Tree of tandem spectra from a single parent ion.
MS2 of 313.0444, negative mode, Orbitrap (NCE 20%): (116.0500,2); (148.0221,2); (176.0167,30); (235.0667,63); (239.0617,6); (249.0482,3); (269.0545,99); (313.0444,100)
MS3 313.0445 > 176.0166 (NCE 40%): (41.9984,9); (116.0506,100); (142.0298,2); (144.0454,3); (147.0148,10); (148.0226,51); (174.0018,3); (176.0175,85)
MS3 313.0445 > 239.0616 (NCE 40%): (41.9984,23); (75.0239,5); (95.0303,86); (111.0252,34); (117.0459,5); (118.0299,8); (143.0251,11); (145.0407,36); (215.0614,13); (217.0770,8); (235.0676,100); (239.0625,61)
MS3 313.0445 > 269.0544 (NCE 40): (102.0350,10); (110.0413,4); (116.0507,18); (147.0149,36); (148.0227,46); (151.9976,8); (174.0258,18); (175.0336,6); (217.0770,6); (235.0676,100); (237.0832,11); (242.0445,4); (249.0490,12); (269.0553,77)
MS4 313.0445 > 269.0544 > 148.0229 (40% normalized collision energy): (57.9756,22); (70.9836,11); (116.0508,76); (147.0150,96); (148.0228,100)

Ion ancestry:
C16H10FN2O2S- -(C7H4FNO)-> C9H6NOS-
C16H10FN2O2S- -(C2H2OS)-> C14H8FN2O-
C16H10FN2O2S- -(CO2)-> C15H10FN2S- -(C7H4FN)-> C8H6NS-
By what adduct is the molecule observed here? [M-H]-. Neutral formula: C16H11FN2O2S. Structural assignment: O=C1CSC2(C(=O)Nc3ccccc32)N1c1cccc(F)c1.
